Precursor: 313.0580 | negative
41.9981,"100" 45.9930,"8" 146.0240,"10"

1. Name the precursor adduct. [M-H]-
2. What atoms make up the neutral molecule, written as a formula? C14H10N4O5
3. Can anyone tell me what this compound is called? dantrolene
4. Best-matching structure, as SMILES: O=C1CN(N=Cc2ccc(-c3ccc([N+](=O)[O-])cc3)o2)C(=O)N1
5. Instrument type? Orbitrap ID-X
6. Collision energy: NCE 60
